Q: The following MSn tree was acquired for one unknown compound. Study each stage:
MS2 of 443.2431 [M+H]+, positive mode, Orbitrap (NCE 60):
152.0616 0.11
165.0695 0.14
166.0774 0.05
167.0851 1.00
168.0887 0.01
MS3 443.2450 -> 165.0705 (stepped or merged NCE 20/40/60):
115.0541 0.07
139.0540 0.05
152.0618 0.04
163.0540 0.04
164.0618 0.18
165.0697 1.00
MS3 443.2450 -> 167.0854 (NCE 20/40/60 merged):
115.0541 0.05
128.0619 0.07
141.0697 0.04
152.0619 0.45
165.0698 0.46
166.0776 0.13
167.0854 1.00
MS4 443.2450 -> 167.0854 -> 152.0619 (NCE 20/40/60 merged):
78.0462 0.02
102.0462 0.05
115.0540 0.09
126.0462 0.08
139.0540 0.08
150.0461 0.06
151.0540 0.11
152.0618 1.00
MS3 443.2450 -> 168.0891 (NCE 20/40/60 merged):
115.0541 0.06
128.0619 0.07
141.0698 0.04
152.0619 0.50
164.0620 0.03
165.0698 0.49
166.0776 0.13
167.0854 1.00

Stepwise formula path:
C27H31N4O2+ -(C14H22N4O2)-> C13H9+
C27H31N4O2+ -(C14H20N4O2)-> C13H11+ -(CH3)-> C12H8+
Q: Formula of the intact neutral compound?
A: C27H30N4O2
Q: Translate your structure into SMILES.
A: c1ccccc1C(c1ccccc1)N1CCN(C(=O)c2cc(C3CCOCC3)ncn2)CC1
